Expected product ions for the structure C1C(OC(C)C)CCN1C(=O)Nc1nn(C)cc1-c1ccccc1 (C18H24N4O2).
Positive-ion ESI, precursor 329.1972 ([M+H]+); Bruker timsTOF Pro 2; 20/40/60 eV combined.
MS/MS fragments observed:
S, > 30 % | 70.0652 [C4H8N+] 130.1234 [C7H16NO+] 200.0826 [C11H10N3O+] 329.1981 [C18H25N4O2+]
M, 5–30 % | 88.0758 [C4H10NO+] 114.0554 [C5H8NO2+] 130.0655 182.0717 [C11H8N3+]
CCS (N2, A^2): 183.5
